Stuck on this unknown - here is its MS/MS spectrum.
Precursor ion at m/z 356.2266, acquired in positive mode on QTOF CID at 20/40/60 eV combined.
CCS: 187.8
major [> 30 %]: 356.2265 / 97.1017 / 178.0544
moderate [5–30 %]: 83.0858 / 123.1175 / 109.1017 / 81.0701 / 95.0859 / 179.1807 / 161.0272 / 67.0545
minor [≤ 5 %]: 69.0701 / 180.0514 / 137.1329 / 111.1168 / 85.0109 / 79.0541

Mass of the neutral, [M+H]+ basis: 356.2266 - 1.0073 = 355.2193 Da
10 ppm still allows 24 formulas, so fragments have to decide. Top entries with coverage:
C17H27F2N5O +2.7 ppm, 96%
C19H33NO3S +3.4 ppm, 99%
C20H26FN5 +5.9 ppm, 98%
Coverage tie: C19H33NO3S and C20H26FN5. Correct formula C19H33NO3S, mass error +3.4 ppm, RDBE 4.
MS2 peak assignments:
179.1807 C13H23+, loss of C6H11NO3S
178.0544 C6H12NO3S+, loss of C13H22
161.0272 C6H9O3S+, loss of C13H25N
123.1175 C9H15+, loss of C10H19NO3S
109.1017 C8H13+, loss of C11H21NO3S
97.1017 C7H13+, loss of C12H21NO3S
95.0859 C7H11+, loss of C12H23NO3S
83.0858 C6H11+, loss of C13H23NO3S
81.0701 C6H9+, loss of C13H25NO3S
Possible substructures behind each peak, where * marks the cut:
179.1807 *CC1(C2CCCCC2)CCCCC1
178.0544 *NC(=O)C1CCCCS1(=O)=O
161.0272 *C(=O)C1CCCCS1(=O)=O
97.1017 *CC1(*)CCCCC1
Note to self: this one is C1CCCC(C2(CNC(=O)C3CCCCS3(=O)=O)CCCCC2)C1, C19H33NO3S.
